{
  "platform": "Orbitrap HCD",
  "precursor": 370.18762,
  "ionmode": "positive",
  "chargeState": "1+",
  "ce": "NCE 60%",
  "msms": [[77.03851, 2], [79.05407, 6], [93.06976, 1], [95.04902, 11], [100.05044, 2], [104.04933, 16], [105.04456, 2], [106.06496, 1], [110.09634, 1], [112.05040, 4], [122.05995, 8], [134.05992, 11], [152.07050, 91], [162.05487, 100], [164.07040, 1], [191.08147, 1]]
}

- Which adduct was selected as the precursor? [M+H]+
- What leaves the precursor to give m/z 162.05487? C10H16N4O
- What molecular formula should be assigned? C19H23N5O3
- List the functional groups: amide; pyridine; pyrrolidine
- Report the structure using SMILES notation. Cn1c(C2C(C3CC3)CCN2C(=O)c2cnc3c(c2)CCOC3)n[nH]c1=O
